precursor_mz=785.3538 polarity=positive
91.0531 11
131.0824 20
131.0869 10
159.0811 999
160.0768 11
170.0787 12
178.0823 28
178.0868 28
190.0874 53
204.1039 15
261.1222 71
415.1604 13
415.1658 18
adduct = [2M+H]+
formula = C23H24N2O4
fragments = 261.1222 C14H17N2O3+; 190.0874 C11H12NO2+; 159.0811 C11H11O+
smiles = Cc1c(C(C)NC(=O)COc2ccc(N3CCCC3=O)cc2)oc2ccccc12
instrument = Bruker timsTOF Pro 2
collision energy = 60 eV
ccs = 257.7
